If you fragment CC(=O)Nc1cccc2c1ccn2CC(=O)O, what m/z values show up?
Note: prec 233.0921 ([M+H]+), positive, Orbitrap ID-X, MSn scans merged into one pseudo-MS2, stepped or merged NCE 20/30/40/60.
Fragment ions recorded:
65.038[9]
75.023[5]
91.054[20]
104.049[17]
105.057[6]
117.057[13] = C8H7N+
118.065[12] = C8H8N+
128.049[21] = C9H6N+
131.060[10] = C8H7N2+
132.068[72] = C8H8N2+
145.076[86] = C9H9N2+
146.060[20] = C9H8NO+
187.087[33] = C11H11N2O+
191.082[100] = C10H11N2O2+
215.082[5] = C12H11N2O2+
233.092[33] = C12H13N2O3+
